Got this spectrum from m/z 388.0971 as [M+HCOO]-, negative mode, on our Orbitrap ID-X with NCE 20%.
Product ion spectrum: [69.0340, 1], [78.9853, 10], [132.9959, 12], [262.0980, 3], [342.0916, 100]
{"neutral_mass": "343.0991", "formula": "C17H17N3O3S", "fragments": "342.0916 C17H16N3O3S-; 132.9959 C4H5O3S-; 78.9853 CH3O2S-", "groups": "amide, sulfone, benzene ring, imidazole", "smiles": "CS(=O)(=O)CCC(=O)Nc1ccc(-n2cnc3ccccc32)cc1"}
